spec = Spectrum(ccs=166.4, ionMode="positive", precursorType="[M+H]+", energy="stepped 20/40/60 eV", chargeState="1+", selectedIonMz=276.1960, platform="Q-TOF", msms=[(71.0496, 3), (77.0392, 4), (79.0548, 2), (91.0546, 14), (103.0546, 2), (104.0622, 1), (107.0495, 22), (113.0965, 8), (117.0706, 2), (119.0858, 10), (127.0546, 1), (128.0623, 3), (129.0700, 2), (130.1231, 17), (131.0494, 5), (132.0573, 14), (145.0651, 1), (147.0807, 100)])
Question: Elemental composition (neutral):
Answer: C17H25NO2
Question: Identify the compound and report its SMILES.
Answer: CCC(NC1CCCc2ccc(O)cc21)C1CCCO1
Question: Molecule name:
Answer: 8-{[1-(oxolan-2-yl)propyl]amino}-5,6,7,8-tetrahydronaphthalen-2-ol
